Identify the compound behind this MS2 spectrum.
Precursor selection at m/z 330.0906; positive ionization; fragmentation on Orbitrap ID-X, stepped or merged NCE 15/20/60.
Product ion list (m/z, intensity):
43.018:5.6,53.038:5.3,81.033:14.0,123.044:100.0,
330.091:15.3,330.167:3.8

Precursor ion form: [M+H]+. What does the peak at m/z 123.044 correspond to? C7H7O2+. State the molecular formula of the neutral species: C16H15N3O3S. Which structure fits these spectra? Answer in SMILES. Cc1cc(C(=O)N2CC(c3nc(-c4ccsc4)no3)C2)c(C)o1.
